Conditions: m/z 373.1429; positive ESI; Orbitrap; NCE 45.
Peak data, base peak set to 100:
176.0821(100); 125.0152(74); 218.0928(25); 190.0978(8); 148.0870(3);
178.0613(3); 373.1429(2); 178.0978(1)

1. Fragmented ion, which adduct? [M+H]+
2. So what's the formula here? C19H21ClN4O2
3. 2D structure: Cc1nc2cc(=O)[nH]n2c(C)c1CCC(=O)N(C)Cc1ccc(Cl)cc1
